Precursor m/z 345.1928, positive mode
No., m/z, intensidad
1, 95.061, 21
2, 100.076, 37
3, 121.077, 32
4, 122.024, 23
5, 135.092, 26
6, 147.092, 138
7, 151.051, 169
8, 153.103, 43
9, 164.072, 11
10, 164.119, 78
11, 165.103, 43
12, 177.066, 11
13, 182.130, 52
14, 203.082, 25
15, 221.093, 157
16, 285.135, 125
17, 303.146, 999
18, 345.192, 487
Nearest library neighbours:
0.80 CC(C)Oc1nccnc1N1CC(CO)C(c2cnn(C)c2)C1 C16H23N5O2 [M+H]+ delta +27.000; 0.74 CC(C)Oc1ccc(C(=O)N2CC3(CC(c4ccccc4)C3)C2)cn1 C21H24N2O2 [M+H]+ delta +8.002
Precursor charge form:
[M+H]+
Neutral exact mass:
344.1848
Anyone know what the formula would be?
C18H24N4O3
What's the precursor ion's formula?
C18H25N4O3+
Annotate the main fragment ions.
303.146 C15H19N4O3+; 285.135 C15H17N4O2+; 221.093 C11H13N2O3+; 182.130 C9H16N3O+; 164.119 C9H14N3+; 153.103 C8H13N2O+; 151.051 C7H7N2O2+; 147.092 C9H11N2+
What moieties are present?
amide; alcohol; pyridine; pyrrolidine; pyrazole
Q: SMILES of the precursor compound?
CC(C)Oc1cccnc1C(=O)N1CC(CO)C(c2cnn(C)c2)C1
What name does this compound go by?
[(3S,4R)-4-(1-methyl-1H-pyrazol-4-yl)-1-[3-(propan-2-yloxy)pyridine-2-carbonyl]pyrrolidin-3-yl]methanol
Which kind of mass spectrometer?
Bruker timsTOF Pro 2
Energy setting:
20 eV
CCS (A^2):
186.1
